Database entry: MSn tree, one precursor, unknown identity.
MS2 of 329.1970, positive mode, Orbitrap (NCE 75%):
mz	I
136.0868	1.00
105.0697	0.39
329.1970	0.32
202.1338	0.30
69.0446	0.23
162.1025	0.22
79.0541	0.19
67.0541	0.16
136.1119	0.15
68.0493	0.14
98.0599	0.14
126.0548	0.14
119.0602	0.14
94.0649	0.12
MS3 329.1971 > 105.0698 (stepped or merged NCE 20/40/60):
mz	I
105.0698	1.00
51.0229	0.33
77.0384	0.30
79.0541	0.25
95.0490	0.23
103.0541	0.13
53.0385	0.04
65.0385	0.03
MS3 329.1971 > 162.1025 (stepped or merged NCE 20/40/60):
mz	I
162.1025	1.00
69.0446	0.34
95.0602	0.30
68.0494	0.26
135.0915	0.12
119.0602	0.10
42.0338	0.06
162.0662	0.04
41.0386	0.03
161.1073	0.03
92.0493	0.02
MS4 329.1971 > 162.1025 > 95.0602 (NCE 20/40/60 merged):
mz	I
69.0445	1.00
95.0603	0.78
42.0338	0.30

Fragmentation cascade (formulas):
C18H25N4O2+ -(C10H16N4O2)-> C8H9+
C18H25N4O2+ -(C9H13NO2)-> C9H12N3+
Fragmented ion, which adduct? [M+H]+. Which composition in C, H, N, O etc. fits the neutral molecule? C18H24N4O2. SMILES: CN1CC2(CC3CCC(C2)N3c2ccnc(C3CC3)n2)OCC1=O.
